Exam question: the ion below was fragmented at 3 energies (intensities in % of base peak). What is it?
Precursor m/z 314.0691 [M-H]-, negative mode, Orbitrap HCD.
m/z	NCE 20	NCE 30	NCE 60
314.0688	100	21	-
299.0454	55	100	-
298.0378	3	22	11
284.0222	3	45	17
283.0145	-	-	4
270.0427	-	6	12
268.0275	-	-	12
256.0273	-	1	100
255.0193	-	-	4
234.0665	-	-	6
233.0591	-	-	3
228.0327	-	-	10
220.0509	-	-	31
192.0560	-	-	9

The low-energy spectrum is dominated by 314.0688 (C16H13ClN3O2-), the high-energy spectrum by 256.0273 (C13H7ClN3O-).
Provide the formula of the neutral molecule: C16H14ClN3O2. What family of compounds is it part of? Benzodiazines. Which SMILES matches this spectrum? COc1cc2ncnc(Nc3cccc(Cl)c3)c2cc1OC. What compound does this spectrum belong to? Tyrphostin.
